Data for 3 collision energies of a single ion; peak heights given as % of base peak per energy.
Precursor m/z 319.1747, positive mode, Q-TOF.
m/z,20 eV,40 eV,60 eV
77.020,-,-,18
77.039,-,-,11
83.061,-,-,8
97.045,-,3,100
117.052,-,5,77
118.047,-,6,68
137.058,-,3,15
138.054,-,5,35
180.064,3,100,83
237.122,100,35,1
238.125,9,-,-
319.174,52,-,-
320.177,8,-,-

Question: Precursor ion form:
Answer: [M+H]+
Question: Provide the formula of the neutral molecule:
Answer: C14H21F3N4O
Question: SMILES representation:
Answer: Cc1nccn1CCCNC(=O)N1CCC(C(F)(F)F)CC1
